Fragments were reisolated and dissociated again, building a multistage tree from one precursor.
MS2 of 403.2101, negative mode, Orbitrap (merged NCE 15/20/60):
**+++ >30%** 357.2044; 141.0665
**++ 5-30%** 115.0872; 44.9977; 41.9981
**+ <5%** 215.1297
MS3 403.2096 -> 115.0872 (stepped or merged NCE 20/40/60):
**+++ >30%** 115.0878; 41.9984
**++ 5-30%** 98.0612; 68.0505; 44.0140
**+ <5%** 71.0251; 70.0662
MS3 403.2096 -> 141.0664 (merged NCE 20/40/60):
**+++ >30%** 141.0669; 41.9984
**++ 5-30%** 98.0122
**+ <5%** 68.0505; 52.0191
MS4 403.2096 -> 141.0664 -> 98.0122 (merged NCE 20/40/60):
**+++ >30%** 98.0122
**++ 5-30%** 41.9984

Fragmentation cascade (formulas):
C19H27N6O4- -(C14H16N4O3)-> C5H11N2O-
C19H27N6O4- -(C13H18N4O2)-> C6H9N2O2- -(C3H7)-> C3H2N2O2-
Question: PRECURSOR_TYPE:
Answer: [M+HCOO]-
Question: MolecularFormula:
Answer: C18H26N6O2
Question: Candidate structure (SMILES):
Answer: CCCc1c(NC(=O)NC(CCC)C(N)=O)cnn1-c1cc(C)ccn1
